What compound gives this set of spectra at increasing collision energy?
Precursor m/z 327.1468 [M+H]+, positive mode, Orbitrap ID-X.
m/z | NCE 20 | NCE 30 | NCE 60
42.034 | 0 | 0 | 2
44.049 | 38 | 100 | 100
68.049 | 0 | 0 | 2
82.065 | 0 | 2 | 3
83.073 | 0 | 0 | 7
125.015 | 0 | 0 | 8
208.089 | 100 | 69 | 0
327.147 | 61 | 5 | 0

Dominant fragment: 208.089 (C12H15ClN+) at low energy, 44.049 (C2H6N+) at high energy.
FORMULA	C16H23ClN2O3
SMILES	COC(=O)NCCOC(c1cccc(Cl)c1)C1CCCNC1
